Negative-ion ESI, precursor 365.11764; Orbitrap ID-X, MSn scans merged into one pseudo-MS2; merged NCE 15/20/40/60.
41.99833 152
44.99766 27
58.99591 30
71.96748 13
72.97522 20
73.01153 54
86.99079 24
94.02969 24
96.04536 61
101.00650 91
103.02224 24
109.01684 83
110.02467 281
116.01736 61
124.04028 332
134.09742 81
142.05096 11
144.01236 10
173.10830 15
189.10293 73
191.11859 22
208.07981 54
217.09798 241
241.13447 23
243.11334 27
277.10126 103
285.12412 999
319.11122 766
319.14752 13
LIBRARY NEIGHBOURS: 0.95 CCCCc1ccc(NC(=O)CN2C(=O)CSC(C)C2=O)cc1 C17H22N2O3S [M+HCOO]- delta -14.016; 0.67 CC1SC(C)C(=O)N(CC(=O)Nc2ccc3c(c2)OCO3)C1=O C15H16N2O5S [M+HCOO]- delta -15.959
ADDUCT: [M+HCOO]-
FORMULA: C16H20N2O3S
NEUTRAL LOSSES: CH2O2 (formic acid from the adduct) to 319.11122
DIAGNOSTIC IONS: 41.99833 = cyanate
SMILES: Cc1cc(C)c(NC(=O)CN2C(=O)CSC(C)C2=O)c(C)c1
